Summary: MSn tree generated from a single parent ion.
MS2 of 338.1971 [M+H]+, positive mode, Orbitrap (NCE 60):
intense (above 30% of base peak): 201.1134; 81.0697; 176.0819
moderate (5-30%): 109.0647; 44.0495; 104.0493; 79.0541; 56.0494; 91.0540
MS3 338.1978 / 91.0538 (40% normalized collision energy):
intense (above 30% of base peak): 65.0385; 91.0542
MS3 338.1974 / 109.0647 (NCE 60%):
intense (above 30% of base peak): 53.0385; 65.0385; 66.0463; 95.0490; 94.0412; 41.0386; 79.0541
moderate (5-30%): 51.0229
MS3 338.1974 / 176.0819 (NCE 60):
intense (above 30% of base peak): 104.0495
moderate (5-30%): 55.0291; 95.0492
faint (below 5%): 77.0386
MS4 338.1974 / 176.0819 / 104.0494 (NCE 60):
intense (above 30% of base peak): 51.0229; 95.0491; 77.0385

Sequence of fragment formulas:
C19H24N5O+, minus C12H17N5O gives C7H7+
C19H24N5O+, minus C12H15N5 gives C7H9O+
{"formula": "C19H23N5O", "smiles": "N1CCC2(CC1)CC2C(=O)N1CCn2c(nnc2-c2ccccc2)C1"}
